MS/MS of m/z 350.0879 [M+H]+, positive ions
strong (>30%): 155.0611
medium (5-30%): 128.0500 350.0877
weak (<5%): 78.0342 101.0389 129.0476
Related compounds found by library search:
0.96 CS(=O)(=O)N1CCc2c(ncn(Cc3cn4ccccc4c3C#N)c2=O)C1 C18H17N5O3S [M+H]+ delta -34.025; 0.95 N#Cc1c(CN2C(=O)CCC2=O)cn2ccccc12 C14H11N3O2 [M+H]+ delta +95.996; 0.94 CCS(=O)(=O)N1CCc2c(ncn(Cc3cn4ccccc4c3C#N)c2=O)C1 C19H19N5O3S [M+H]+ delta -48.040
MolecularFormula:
C18H12FN5S
Elemental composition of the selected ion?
C18H13FN5S+
What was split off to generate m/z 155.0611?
C8H6FN3S
Suggested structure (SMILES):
c1ccc(-c2nnc(SCc3cn4ccccc4c3C#N)[nH]2)c(F)c1
Instrument:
Bruker timsTOF Pro 2
CE:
20/40/60 eV combined
Collision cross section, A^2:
178.1
